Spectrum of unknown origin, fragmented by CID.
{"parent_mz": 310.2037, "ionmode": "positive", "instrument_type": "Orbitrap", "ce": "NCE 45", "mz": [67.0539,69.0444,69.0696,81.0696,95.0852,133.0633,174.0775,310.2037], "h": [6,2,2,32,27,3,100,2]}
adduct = [M+H]+
formula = C18H23N5
groups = aniline nitrogen; pyrimidine
smiles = c1cnc(-c2ccnc(NC3CCC4CCCCC4C3)n2)cn1
